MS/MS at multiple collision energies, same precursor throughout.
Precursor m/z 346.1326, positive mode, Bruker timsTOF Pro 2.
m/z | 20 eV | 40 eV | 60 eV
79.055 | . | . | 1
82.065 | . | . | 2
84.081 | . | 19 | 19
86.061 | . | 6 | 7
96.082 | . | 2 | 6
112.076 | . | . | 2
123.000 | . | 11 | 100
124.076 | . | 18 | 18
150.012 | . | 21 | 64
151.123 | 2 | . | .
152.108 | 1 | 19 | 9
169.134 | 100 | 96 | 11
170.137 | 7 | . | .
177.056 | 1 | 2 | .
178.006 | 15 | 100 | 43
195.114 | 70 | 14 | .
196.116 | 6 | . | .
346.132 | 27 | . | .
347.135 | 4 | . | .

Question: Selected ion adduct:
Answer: [M+H]+
Question: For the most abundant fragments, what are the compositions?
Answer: 195.114 C10H15N2O2+, 178.006 C9H5ClNO+, 169.134 C9H17N2O+, 152.108 C9H14NO+, 150.012 C8H5ClN+, 124.076 C7H10NO+, 84.081 C5H10N+
Question: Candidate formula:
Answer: C18H20ClN3O2
Question: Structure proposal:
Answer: O=C(c1cc2ccc(Cl)cc2[nH]1)N1CCC(N2CCCC2=O)CC1
